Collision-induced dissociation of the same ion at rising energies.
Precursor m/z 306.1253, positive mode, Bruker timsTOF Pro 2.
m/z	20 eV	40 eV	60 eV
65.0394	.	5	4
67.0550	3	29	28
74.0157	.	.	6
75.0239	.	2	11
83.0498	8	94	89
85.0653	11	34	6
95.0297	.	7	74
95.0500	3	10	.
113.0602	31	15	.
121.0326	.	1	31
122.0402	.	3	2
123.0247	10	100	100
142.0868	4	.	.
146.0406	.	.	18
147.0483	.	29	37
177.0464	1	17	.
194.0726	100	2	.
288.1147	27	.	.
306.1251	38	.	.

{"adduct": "[M+H]+", "fragments": "288.1147 C15H15FN3O2+, 194.0726 C9H9FN3O+, 177.0464 C9H6FN2O+, 113.0602 C6H9O2+, 95.0297 C6H4F+, 85.0653 C5H9O+, 83.0498 C5H7O+, 67.0550 C5H7+", "formula": "C15H16FN3O3", "smiles": "CC1CC(C(=O)NCc2noc(-c3ccccc3F)n2)CO1"}
